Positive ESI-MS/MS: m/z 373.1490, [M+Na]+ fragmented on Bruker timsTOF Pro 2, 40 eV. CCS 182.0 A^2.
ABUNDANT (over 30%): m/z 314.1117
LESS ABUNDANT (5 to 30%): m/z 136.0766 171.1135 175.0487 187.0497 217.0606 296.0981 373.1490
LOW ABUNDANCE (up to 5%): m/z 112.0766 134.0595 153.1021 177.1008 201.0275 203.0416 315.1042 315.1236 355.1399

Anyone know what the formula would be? C16H22N4O5. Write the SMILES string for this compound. COC(=O)c1cccc(NC(=O)CN2CCCC(O)(CC(N)=O)C2)n1.
